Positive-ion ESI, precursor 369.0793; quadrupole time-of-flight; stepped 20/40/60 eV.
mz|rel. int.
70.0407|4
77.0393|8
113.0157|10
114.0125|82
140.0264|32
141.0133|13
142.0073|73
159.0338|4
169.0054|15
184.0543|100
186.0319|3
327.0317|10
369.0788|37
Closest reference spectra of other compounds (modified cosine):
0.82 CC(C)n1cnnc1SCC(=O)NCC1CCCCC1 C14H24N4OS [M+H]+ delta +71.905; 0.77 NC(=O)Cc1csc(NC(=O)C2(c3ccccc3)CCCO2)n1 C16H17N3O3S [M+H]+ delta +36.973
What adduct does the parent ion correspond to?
[M+H]+
Provide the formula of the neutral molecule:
C15H17ClN4O3S
What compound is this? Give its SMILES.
CC(C)n1cnnc1SCC(=O)NC(C(=O)O)c1ccc(Cl)cc1
